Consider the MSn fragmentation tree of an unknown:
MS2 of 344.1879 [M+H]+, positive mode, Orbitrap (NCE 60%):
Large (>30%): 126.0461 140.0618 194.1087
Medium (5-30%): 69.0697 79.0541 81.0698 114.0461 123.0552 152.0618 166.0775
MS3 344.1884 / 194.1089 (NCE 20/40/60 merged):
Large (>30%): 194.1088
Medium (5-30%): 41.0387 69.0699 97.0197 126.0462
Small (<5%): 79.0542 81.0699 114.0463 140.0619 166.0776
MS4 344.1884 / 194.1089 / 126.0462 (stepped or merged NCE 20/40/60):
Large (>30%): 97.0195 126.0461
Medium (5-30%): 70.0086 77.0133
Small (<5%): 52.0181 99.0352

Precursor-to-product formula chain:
C18H23FN5O+, minus C8H10N2O gives C10H13FN3+, minus C5H8 gives C5H5FN3+
Q: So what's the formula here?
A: C18H22FN5O
Q: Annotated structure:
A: Fc1cncnc1N1CCC(COc2cc(C3CCC3)ncn2)CC1
